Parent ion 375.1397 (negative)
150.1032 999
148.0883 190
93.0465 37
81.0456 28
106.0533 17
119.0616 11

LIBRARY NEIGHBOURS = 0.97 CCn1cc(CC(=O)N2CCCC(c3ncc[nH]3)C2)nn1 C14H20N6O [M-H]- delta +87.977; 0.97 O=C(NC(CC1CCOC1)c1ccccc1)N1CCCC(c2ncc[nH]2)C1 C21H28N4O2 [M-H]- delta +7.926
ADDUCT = [M-H]-
NEUTRAL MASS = 376.1466
FORMULA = C19H22ClFN4O
FRAGMENTS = 150.1032 C8H12N3-, 148.0883 C8H10N3-
RDBE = 10
GROUPS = urea; benzene ring; piperidine; imidazole; aryl fluoride; aryl chloride
SMILES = O=C(NCC1(c2ccc(F)cc2Cl)CC1)N1CCCC(c2ncc[nH]2)C1
INSTRUMENT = Bruker timsTOF Pro 2
COLLISION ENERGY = 60 eV
CCS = 178.8
